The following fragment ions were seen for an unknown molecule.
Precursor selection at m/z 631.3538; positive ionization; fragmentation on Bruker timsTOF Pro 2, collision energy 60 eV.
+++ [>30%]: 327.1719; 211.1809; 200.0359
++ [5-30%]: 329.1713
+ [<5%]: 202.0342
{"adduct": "[2M+Na]+", "formula": "C14H28N2O3S", "rdbe": "2", "groups": "sulfone; urea", "smiles": "CCS(=O)(=O)CC(C)NC(=O)N1CC(C)CCCC1C"}
